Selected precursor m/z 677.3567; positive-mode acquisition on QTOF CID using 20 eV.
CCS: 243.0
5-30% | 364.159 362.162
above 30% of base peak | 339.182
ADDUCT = [2M+H]+
NEUTRAL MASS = 338.1743
FORMULA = C19H22N4O2
